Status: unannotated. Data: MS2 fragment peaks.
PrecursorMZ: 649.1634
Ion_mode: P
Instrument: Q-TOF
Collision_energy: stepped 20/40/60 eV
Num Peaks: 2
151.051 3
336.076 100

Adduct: [2M+Na]+
Formula: C16H12FN3O3
Smiles: Fc1ccccc1-c1cc(C(=O)Nc2ncccc2OC)no1
Name: 5-(2-fluorophenyl)-N-(3-methoxypyridin-2-yl)-1,2-oxazole-3-carboxamide
